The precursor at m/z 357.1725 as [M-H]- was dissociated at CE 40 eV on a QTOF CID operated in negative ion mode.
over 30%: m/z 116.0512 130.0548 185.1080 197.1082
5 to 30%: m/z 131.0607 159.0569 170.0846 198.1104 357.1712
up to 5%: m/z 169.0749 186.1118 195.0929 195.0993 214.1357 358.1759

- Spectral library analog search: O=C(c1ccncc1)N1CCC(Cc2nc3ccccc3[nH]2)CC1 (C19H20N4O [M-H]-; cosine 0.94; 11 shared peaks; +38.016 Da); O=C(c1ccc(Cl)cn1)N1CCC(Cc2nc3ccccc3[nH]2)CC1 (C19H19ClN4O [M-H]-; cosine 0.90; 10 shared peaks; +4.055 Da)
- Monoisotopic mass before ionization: 358.1794
- Which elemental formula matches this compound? C22H22N4O
- Give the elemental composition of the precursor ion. C22H21N4O-
- Annotated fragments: 197.1082 C13H13N2-, 185.1080 C12H13N2-, 159.0569 C9H7N2O-, 130.0548 C8H6N2-, 116.0512 C8H6N-
- Annotated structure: Cc1cc(C#N)ccc1C(=O)N1CCC(Cc2nc3ccccc3[nH]2)CC1
